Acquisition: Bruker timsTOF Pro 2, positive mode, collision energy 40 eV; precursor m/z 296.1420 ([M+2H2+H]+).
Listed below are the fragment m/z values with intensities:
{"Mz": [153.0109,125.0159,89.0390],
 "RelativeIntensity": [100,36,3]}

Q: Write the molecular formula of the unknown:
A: C14H17N3O2S
Q: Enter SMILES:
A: c1csc(-c2nnc(CN3CCC4(CCOC4)C3)o2)c1
